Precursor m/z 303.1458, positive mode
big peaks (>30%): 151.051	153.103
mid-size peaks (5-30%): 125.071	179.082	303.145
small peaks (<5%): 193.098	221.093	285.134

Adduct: [M+H]+
Neutral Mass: 302.1379
Formula: C15H18N4O3
Fragments: 193.098 C10H13N2O2+; 179.082 C9H11N2O2+; 153.103 C8H13N2O+; 151.051 C7H7N2O2+; 125.071 C6H9N2O+
Rdbe: 9
Smiles: C1(C(=O)Nc2nc(C)ccc2O)CCOC1c1ccnn1C
Instrument: Bruker timsTOF Pro 2
Collision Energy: 20 eV
Ccs: 170.0
